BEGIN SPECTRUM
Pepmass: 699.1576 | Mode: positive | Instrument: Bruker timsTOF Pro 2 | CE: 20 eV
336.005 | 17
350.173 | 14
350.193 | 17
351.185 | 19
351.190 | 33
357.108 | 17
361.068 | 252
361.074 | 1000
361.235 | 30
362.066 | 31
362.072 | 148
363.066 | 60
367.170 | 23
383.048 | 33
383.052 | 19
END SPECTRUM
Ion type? [2M+Na]+
Which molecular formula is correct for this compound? C17H14N4O2S
Unsaturation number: 13
